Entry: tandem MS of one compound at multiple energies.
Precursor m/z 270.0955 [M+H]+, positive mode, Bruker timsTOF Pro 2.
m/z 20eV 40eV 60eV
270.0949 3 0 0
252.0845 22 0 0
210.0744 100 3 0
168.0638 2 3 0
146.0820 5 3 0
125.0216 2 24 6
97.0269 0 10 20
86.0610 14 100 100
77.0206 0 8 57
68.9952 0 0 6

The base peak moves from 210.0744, C8H11F3NO2+, at the lowest energy to 86.0610, C4H8NO+, at the highest.
FORMULA: C10H14F3NO4
SMILES: O=C(O)CC1COCCN1C(=O)CCC(F)(F)F
